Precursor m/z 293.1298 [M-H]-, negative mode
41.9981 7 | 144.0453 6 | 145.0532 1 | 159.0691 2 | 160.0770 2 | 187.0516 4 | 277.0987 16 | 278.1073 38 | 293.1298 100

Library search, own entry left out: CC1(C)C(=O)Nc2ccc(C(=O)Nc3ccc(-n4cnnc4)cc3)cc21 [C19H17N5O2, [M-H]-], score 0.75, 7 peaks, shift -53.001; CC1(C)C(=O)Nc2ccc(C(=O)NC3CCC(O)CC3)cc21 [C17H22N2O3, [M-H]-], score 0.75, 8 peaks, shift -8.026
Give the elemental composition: C18H18N2O2
For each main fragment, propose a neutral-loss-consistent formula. 278.1073 C17H14N2O2-, 277.0987 C17H13N2O2-, 187.0516 C10H7N2O2-, 144.0453 C9H6NO-, 41.9981 CNO-
What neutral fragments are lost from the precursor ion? CH3 (a methyl radical) to 278.1073
Diagnostic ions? 41.9981 = cyanate
Functional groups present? amide, lactam, benzene ring
Resolved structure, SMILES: CC1(C)C(=O)Nc2cc(C(=O)NCc3ccccc3)ccc21
Instrument: Orbitrap ID-X
Which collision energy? stepped or merged NCE 20/45/60
